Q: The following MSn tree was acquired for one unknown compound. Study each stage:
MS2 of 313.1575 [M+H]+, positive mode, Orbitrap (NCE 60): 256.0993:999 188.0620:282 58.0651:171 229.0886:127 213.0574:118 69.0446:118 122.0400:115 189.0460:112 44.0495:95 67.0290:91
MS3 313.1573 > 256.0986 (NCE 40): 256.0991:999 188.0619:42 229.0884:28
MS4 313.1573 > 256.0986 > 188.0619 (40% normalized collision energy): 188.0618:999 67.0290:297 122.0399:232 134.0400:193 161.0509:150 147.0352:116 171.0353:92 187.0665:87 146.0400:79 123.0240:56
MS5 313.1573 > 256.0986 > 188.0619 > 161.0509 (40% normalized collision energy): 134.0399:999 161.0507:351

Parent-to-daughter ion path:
C16H18FN6+ -(C3H7N)-> C13H11FN5+ -(C3H4N2)-> C10H7FN3+ -(CHN)-> C9H6FN2+
Formula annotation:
C16H17FN6
SMILES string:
CN1CCN(c2nc(N)c(C#N)c(-c3ccc(F)cc3)n2)CC1
